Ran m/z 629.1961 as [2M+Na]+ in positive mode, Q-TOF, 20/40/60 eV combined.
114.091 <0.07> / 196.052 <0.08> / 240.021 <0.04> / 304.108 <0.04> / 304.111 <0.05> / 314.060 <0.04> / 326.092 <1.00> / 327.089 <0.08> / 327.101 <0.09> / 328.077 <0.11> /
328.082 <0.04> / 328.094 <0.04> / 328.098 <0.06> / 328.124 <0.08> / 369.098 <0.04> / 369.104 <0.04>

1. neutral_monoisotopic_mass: 303.1041
2. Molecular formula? C15H17N3O2S
3. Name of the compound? 2-(cyclopent-2-en-1-yl)-N-methyl-N-({4-oxo-3H,4H-thieno[3,2-d]pyrimidin-2-yl}methyl)acetamide
4. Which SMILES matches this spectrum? CN(Cc1nc2ccsc2c(=O)[nH]1)C(=O)CC1C=CCC1
